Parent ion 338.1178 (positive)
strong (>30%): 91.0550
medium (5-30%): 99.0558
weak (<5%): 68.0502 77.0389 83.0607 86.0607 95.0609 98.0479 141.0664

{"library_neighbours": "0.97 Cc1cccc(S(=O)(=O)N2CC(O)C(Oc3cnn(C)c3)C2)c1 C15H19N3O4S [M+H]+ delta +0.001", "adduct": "[M+H]+", "formula": "C15H19N3O4S", "fragments": "99.0558 C4H7N2O+, 91.0550 C7H7+", "smiles": "Cc1ccccc1S(=O)(=O)N1CC(O)C(Oc2cnn(C)c2)C1", "name": "(3R,4R)-4-[(1-methyl-1H-pyrazol-4-yl)oxy]-1-(2-methylbenzenesulfonyl)pyrrolidin-3-ol", "instrument": "Bruker timsTOF Pro 2", "collision_energy": "60 eV", "ccs": "174.7"}
